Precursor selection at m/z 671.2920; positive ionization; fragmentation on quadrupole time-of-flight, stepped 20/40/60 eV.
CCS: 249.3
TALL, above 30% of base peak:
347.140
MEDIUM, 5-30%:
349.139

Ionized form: [2M+Na]+
Empirical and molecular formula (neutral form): C16H24N2O3S
